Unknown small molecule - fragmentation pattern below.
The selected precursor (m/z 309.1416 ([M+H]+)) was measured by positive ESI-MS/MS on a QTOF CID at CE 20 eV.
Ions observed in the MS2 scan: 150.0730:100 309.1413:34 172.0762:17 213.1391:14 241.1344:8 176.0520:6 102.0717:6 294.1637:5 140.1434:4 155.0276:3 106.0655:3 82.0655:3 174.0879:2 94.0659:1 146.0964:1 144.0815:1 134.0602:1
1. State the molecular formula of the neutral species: C16H18F2N2O2
2. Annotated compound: 5-{[(3S)-3-(difluoromethoxy)pyrrolidin-1-yl]methyl}-3-(4-methylphenyl)-1,2-oxazole
3. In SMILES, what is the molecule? N1(Cc2cc(-c3ccc(C)cc3)no2)CCC(OC(F)F)C1
